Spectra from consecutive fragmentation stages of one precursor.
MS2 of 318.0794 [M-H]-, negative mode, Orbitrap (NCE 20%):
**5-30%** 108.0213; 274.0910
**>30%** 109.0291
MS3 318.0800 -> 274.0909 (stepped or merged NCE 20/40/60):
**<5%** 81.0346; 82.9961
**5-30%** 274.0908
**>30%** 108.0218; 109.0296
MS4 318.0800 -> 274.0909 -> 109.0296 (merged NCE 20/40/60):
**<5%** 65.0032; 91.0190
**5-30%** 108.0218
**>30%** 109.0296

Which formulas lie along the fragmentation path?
C16H16NO4S- -(CO2)-> C15H16NO2S- -(C9H11NS)-> C6H5O2-
1. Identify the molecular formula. C16H17NO4S
2. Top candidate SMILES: CN(CC1COc2ccccc2O1)C(C(=O)O)c1ccsc1
